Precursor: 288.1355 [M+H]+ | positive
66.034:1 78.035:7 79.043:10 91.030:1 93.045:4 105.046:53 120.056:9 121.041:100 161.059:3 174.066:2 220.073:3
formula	C15H17N3O3
smiles	O=C(CCc1nc(-c2cccnc2)no1)OC1CCCC1
instrument	Bruker timsTOF Pro 2
collision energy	60 eV
